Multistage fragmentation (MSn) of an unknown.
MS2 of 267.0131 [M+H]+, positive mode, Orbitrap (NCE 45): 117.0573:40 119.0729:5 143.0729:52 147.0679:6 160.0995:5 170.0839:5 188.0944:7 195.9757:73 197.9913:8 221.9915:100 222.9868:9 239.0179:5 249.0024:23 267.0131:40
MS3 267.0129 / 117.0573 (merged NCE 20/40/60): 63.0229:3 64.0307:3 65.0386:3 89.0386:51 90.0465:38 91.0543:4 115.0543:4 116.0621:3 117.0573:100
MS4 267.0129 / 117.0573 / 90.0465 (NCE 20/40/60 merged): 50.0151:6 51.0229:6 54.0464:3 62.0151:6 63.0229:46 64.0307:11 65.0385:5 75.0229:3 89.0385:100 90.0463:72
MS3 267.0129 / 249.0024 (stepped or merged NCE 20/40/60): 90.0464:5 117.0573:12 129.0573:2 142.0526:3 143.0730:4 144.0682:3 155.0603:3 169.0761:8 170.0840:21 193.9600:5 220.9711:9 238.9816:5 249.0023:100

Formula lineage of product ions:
C11H12BrN2O+, minus C3H5BrNO gives C8H7N+, minus CHN gives C7H6+
C11H12BrN2O+, minus H2O gives C11H10BrN2+
Q: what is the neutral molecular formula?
C11H11BrN2O
Top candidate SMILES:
CC1=NC(C)C(=O)Nc2cc(Br)ccc21
